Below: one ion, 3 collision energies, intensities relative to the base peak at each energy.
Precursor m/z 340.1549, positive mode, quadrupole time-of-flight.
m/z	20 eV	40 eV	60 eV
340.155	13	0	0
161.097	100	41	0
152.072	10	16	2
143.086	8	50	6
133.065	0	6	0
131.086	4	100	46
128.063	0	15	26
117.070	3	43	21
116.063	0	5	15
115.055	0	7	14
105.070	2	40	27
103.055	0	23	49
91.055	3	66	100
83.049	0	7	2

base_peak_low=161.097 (C11H13O+); base_peak_high=91.055 (C7H7+)
Q: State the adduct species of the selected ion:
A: [M+H]+
Q: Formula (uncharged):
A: C20H21NO4
Q: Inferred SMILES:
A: c1ccc2c(c1NC(=O)C1(c3ccccc3)CCOCC1)OCCO2
